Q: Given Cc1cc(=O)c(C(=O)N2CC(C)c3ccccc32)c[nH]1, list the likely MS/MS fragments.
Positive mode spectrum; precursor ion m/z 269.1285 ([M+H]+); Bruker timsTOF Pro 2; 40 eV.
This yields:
80.0502	11
92.0503	16
106.0660	7
108.0452	11
134.0972	20
136.0403	100
